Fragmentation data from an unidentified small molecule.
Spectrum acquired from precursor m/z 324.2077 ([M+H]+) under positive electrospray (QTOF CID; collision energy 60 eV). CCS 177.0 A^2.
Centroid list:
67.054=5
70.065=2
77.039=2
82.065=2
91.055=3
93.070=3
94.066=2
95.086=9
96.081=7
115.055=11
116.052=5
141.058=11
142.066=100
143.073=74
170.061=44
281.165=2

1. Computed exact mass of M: 323.1998
2. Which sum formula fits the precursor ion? C20H26N3O+
3. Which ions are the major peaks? 170.061 C11H8NO+; 143.073 C10H9N+; 142.066 C10H8N+; 141.058 C10H7N+; 95.086 C7H11+
4. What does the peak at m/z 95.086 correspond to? C7H11+
5. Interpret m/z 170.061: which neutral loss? C9H18N2
6. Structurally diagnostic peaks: 91.055 = benzyl/tropylium; 77.039 = phenyl; 70.065 = pyrrolinium (proline/pyrrolidine immonium)
7. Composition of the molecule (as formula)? C20H25N3O
8. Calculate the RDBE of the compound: 10
9. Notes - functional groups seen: amide, tertiary amine, benzene ring, pyridine, piperidine, pyrrolidine
10. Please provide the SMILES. CN1CCC2(CCCN2C(=O)Cc2cccc3ncccc23)CC1
11. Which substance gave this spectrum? 1-{8-methyl-1,8-diazaspiro[4.5]decan-1-yl}-2-(quinolin-5-yl)ethan-1-one
